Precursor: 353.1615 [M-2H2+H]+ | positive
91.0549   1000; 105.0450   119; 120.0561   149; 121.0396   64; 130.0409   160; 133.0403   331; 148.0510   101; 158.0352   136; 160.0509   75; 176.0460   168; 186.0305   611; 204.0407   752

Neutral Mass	356.1848
Candidate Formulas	C16H33FO3S2 (0.0 ppm), C19H24N4O3 (+1.9 ppm), C10H29N8O2PS (-4.6 ppm), C12H29N4O6P (+8.6 ppm); 50 CHNOPSFCl formulas within 10 ppm
Formula	C19H24N4O3
Fragments	204.0407 C9H6N3O3+, 133.0403 C7H5N2O+, 91.0549 C7H7+
Groups	amide; tertiary amine; benzene ring; pyrrolidine
Name	5-({[1-(1-benzylpyrrolidine-2-carbonyl)azetidin-3-yl]oxy}methyl)-3-methyl-1,2,4-oxadiazole
Smiles	C1CCN(Cc2ccccc2)C1C(=O)N1CC(OCc2nc(C)no2)C1
Instrument	Bruker timsTOF Pro 2
Collision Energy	60 eV
Ccs	178.2
